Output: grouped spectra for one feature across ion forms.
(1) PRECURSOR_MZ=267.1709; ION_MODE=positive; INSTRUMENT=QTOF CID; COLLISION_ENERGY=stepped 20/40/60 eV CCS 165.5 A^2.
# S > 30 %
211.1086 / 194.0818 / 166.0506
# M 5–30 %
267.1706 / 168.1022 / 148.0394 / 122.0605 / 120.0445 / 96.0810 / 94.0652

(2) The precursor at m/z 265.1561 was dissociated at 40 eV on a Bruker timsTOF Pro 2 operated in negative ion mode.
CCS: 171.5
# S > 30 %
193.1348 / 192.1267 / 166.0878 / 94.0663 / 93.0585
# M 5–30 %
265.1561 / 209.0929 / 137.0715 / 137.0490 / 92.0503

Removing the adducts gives 266.1636 from 267.1709 as [M+H]+, 266.1634 from 265.1561 as [M-H]-.
- Best-fit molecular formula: C14H22N2O3
- Assign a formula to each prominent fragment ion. from the [M-H]- precursor, 193.1348 C11H17N2O-; 192.1267 C11H16N2O-; 166.0878 C9H12NO2-; 94.0663 C6H8N-; 93.0585 C6H7N-
- Annotation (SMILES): CCOC(=O)c1c(C)[nH]c(C(=O)NC(C)(C)C)c1C
